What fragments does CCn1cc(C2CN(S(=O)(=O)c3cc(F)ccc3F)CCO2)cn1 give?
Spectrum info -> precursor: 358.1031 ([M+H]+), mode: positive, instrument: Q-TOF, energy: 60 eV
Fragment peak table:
[81.045 256 (C4H5N2+); 95.061 451 (C5H7N2+); 97.040 576 (C4H5N2O+); 97.076 349 (C5H9N2+); 107.061 348; 109.076 328 (C6H9N2+); 113.020 690 (C6H3F2+); 120.056 227; 121.076 317 (C7H9N2+); 123.092 581 (C7H11N2+); 125.071 1000 (C6H9N2O+); 150.103 516 (C8H12N3+)]
Ion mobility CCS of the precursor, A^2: 177.8
